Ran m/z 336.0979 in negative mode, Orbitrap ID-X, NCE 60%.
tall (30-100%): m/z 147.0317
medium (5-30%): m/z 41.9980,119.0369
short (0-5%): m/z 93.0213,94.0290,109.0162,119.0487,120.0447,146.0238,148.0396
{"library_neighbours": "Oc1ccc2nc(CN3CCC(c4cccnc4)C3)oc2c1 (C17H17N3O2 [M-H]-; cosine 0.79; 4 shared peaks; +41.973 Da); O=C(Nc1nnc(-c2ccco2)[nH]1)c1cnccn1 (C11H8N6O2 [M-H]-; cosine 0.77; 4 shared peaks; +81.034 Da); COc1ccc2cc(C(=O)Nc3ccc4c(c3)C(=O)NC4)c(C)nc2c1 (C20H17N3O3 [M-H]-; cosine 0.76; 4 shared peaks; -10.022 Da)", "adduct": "[M-H]-", "formula": "C18H15N3O4", "fragments": "147.0317 C8H5NO2-; 146.0238 C8H4NO2-; 120.0447 C7H6NO-; 119.0369 C7H5NO-; 41.9980 CNO-", "diagnostic_ions": "41.9980 = cyanate", "smiles": "CC(=O)c1cccc(NC(=O)Cn2nc(-c3ccco3)ccc2=O)c1"}
